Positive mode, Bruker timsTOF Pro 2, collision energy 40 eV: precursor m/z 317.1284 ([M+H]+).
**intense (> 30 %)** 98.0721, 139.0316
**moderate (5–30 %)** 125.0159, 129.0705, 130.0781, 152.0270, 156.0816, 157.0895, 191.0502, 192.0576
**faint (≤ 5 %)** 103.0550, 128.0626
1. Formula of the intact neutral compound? C15H17ClN6
2. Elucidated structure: C(c1ccc(Cl)c(C)c1)n1cc(Cn2nc(C)nc2C)nn1
